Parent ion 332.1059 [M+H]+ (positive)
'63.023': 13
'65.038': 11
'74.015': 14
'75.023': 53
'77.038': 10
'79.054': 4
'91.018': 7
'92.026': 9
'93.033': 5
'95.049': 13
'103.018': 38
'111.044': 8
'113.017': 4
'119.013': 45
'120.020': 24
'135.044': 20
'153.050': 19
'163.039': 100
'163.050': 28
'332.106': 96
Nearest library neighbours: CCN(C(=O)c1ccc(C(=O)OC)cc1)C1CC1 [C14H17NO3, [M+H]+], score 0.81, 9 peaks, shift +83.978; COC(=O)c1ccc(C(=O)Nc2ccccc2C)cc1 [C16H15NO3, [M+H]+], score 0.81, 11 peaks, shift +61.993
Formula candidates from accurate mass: C16H17N3O3S (-1.3 ppm), C9H14FN9O2S (+3.3 ppm), C9H23ClN5O2PS (-3.7 ppm), C10H23Cl2N5OS (-4.3 ppm); 34 CHNOPSFCl formulas within 5 ppm
What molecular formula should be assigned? C16H17N3O3S
Any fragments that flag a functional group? 77.038 = phenyl
How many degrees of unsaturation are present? 10
Does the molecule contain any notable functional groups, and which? ester; amide; methoxy; benzene ring; pyrrolidine; thiazole
Q: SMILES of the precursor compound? c1cc(C(=O)NC2CCN(c3nccs3)C2)ccc1C(=O)OC
MS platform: Orbitrap ID-X, MSn scans merged into one pseudo-MS2
CE: stepped or merged NCE 20/40/45/60
